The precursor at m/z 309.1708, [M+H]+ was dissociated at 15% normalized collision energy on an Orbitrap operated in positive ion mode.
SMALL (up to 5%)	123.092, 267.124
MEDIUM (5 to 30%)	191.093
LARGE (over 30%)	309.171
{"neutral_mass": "308.1637", "candidate_formulas": "C18H20N4O (-0.6 ppm), C10H24N6O3S (+1.5 ppm), C10H22ClFN8 (-1.5 ppm); 13 CHNOPSFCl formulas within 5 ppm", "formula": "C18H20N4O", "smiles": "CC(Cc1noc(-c2cnc3n2CCCC3)n1)c1ccccc1"}
